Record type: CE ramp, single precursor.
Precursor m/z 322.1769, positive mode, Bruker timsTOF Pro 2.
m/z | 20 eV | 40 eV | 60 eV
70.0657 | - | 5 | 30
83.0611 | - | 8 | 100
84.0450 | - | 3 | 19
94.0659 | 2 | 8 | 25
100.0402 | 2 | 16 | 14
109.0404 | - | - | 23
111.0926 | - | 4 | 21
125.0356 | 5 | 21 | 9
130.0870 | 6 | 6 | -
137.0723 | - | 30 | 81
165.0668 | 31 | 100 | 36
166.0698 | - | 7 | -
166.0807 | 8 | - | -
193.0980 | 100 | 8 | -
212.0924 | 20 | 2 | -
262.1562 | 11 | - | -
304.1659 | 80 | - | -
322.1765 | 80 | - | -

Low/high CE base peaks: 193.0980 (C10H13N2O2+) / 83.0611 (C4H7N2+).
1. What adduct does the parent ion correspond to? [M+H]+
2. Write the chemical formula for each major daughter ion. 304.1659 C16H22N3O3+, 262.1562 C14H20N3O2+, 193.0980 C10H13N2O2+, 165.0668 C8H9N2O2+, 137.0723 C7H9N2O+, 125.0356 C5H5N2O2+, 111.0926 C6H11N2+, 109.0404 C5H5N2O+
3. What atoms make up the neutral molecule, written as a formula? C16H23N3O4
4. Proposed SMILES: O=C(O)CC1CCCN1C(=O)CCc1nc(C2CCCC2)no1
